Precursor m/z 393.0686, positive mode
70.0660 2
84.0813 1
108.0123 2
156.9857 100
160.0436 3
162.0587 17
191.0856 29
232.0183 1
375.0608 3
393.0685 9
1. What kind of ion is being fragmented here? [M+H]+
2. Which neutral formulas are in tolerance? C15H18ClFN2O5S (+1.1 ppm), C22H6F2N6 (-2.2 ppm), C18H10FN6O2P (+6.7 ppm); 221 CHNOPSFCl formulas within 10 ppm
3. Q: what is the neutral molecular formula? C15H18ClFN2O5S
4. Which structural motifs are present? carboxylic acid, amide, sulfonamide, benzene ring, piperidine, aryl fluoride, aryl chloride
5. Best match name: 2-[1-(2-chloro-4-fluorophenyl)-N-(1-methanesulfonylpiperidin-4-yl)formamido]acetic acid
6. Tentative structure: CS(=O)(=O)N1CCC(N(CC(=O)O)C(=O)c2ccc(F)cc2Cl)CC1
7. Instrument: Bruker timsTOF Pro 2
8. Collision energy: 20 eV
9. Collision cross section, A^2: 181.1
